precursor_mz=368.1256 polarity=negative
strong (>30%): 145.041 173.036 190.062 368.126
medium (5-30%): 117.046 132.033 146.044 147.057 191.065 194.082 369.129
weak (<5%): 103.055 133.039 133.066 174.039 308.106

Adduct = [M-H]-
Formula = C19H19N3O5
Fragments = 190.062 C9H8N3O2-; 173.036 C9H5N2O2-; 147.057 C8H7N2O-; 145.041 C8H5N2O-; 132.033 C7H4N2O-
Smiles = c1(=O)[nH]c2ccccc2n1CC(=O)NC(CC(=O)O)c1ccc(OC)cc1
Name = 3-(4-methoxyphenyl)-3-[2-(2-oxo-2,3-dihydro-1H-1,3-benzodiazol-1-yl)acetamido]propanoic acid
Instrument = Bruker timsTOF Pro 2
Collision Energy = 20/40/60 eV combined
Ccs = 187.3
